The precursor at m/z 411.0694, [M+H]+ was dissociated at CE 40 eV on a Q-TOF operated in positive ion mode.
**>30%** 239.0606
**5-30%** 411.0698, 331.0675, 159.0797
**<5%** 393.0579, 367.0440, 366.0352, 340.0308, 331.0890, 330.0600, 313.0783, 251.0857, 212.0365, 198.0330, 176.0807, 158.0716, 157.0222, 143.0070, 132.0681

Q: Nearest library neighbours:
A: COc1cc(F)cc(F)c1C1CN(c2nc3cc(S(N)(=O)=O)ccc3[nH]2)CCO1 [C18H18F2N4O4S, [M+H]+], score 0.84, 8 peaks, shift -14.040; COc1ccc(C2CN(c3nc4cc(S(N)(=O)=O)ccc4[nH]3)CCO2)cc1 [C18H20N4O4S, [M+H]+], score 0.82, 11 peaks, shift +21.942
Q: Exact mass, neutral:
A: 410.0616
Q: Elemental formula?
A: C17H16ClFN4O3S
Q: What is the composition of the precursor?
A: C17H17ClFN4O3S+
Q: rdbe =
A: 11
Q: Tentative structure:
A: c1(N2CCOC(c3ccc(F)cc3Cl)C2)nc2cc(S(N)(=O)=O)ccc2[nH]1
